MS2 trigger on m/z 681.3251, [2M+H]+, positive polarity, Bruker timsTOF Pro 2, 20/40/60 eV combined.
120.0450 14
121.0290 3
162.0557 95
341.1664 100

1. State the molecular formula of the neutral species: C20H21FN2O2
2. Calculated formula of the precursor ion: C40H43F2N4O4+
3. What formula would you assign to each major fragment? 341.1664 C20H22FN2O2+
4. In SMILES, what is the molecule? O=C(C)Nc1ccc(C(=O)N(CCc2cccc(F)c2)C2CC2)cc1
